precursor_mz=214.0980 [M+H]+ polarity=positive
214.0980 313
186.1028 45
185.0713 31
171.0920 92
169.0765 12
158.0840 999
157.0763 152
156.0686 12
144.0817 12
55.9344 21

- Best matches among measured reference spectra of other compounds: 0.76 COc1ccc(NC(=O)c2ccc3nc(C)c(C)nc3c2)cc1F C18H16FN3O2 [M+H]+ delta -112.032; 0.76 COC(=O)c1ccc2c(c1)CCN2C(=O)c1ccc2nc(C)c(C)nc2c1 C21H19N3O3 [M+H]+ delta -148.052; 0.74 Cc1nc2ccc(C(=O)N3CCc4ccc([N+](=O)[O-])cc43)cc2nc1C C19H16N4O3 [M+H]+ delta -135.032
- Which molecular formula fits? C12H11N3O
- Annotate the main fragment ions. 171.0920 C11H11N2+; 158.0840 C10H10N2+; 157.0763 C10H9N2+
- How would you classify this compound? Organoheterocyclic compounds / Pyrrolopyridines
- Which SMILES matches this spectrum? O=C1NCCc2[nH]c(-c3ccncc3)cc21
- MS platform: Orbitrap ID-X
- Which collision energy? NCE 45%
